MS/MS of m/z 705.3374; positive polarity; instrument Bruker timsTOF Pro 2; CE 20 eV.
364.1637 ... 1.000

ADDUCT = [2M+Na]+
FORMULA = C19H23N3O3
FRAGMENTS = 364.1637 C19H23N3NaO3+
